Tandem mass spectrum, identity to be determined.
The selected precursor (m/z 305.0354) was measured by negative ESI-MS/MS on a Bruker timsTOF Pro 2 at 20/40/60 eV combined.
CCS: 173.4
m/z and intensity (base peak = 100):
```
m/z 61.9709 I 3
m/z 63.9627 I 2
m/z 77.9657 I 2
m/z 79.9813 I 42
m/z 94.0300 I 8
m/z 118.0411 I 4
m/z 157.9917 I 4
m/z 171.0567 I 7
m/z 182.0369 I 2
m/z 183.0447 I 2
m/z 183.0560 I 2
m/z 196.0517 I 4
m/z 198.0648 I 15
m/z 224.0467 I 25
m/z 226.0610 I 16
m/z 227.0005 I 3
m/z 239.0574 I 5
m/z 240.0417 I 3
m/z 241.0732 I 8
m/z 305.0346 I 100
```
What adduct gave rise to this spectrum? [M-H]-. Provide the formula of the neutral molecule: C12H10N4O4S. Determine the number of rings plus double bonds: 10. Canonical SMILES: c1cnccc1-c1noc(-c2cc(S(N)(=O)=O)c(C)o2)n1. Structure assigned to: 2-methyl-5-[3-(pyridin-4-yl)-1,2,4-oxadiazol-5-yl]furan-3-sulfonamide.
